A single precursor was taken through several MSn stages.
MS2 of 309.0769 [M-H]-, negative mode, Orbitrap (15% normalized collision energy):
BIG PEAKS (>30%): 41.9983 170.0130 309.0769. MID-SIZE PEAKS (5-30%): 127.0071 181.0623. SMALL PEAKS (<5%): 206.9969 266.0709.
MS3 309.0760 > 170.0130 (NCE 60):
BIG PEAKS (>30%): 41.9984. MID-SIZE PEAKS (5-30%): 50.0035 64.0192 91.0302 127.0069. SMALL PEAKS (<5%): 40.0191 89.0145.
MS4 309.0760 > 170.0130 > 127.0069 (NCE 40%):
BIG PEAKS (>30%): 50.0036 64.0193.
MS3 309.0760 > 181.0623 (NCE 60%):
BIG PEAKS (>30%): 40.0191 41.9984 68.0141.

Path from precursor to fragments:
C13H14ClN4O3- -(C7H9NO2)-> C6H5ClN3O- -(CHNO)-> C5H4ClN2-
C13H14ClN4O3- -(C5H5ClN2)-> C8H9N2O3-
1. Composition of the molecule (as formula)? C13H15ClN4O3
2. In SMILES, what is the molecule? CC(C)N1C(=O)CC(NC(=O)Nc2cncc(Cl)c2)C1=O
